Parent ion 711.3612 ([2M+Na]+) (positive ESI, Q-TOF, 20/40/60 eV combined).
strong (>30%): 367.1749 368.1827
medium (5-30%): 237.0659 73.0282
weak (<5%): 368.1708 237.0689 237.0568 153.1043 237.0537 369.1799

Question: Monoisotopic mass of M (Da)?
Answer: 344.1848
Question: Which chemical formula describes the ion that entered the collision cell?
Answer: C36H48N8NaO6+
Question: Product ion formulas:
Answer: 367.1749 C18H24N4NaO3+
Question: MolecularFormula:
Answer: C18H24N4O3
Question: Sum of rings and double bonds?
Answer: 9
Question: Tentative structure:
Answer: O=C(NCCc1coc(-c2ccccc2)n1)NCCN1CCOCC1
